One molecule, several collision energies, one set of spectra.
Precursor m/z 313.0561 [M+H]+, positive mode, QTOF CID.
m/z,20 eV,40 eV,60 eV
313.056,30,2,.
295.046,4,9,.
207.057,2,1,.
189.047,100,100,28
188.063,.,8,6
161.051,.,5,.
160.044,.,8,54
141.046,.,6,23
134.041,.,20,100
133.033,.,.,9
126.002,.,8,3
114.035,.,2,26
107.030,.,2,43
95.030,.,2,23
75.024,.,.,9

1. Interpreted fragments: 189.047 C10H6FN2O+; 160.044 C9H5FN2+; 95.030 C6H4F+
2. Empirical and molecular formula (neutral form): C15H9FN4OS
3. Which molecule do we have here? N-(3-cyanothiophen-2-yl)-1-(2-fluorophenyl)-1H-pyrazole-3-carboxamide
4. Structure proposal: N#Cc1ccsc1NC(=O)c1ccn(-c2ccccc2F)n1
